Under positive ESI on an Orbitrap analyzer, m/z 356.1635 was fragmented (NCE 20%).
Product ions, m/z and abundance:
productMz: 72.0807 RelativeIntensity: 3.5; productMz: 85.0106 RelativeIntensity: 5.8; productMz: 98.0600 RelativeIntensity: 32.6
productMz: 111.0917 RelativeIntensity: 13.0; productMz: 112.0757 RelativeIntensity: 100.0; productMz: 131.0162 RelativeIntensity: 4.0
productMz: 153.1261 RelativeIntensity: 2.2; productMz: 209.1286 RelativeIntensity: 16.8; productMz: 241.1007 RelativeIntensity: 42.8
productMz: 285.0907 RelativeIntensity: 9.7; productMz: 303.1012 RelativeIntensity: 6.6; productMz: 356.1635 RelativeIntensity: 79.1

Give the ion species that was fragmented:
[M+H]+
Formula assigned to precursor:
C16H26N3O4S+
Which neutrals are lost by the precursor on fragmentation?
C4H9N (pyrrolidine) to 285.0907
Top-ranked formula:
C16H25N3O4S
What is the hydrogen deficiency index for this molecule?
6
Moieties:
carboxylic acid, amide, urea, thioether, piperidine, pyrrolidine
What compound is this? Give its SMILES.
O=C(NC1CSC(C(=O)O)C1)C1CCN(C(=O)N2CCCC2)CC1
